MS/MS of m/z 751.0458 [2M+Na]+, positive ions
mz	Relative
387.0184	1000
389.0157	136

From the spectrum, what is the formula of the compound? C16H13ClN2O4S. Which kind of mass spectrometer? Bruker timsTOF Pro 2. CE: 20 eV. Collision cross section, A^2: 258.9.
